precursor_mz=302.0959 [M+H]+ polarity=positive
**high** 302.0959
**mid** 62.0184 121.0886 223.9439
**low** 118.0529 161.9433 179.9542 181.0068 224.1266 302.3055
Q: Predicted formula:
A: C15H15N3O2S
Q: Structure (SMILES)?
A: c1ccc(CC)cc1NS(=O)(=O)c1c[nH]c2ncccc12
Q: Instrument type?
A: Orbitrap ID-X
Q: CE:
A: NCE 20
